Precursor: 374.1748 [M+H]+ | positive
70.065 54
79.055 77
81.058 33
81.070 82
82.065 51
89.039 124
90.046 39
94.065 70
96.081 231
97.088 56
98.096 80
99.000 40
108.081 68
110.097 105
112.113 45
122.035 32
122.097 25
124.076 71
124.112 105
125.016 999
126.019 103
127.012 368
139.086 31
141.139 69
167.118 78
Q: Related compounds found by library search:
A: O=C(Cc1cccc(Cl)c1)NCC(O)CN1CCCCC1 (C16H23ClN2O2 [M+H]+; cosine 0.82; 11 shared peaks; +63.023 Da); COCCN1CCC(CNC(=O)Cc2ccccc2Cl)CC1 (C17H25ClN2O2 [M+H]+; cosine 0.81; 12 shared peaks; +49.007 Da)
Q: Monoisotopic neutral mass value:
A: 373.1669
Q: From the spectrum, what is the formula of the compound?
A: C19H24ClN5O
Q: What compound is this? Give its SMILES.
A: CN1CCC2(CCN(C(=O)Nc3cnn(Cc4ccc(Cl)cc4)c3)C2)C1
Q: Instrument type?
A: Bruker timsTOF Pro 2
Q: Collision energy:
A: 60 eV
Q: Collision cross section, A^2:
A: 186.9
